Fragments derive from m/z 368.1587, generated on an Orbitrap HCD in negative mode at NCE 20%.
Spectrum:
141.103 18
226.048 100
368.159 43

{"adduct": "[M-H]-", "formula": "C18H22F3N3O2", "precursor_ion": "C18H21F3N3O2-", "fragments": "141.103 C7H13N2O-", "smiles": "O=C(CCC1CCNC1)NC1CC(=O)N(c2cccc(C(F)(F)F)c2)C1"}
